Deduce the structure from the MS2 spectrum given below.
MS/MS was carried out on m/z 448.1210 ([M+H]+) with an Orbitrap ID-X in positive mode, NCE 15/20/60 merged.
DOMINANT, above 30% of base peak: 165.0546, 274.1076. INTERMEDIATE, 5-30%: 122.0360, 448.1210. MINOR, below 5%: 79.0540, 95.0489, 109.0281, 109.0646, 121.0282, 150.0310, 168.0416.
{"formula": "C22H22FNO6S", "smiles": "COc1cccc(C(=O)NCC(c2ccco2)S(=O)(=O)c2ccc(F)c(C)c2)c1OC"}
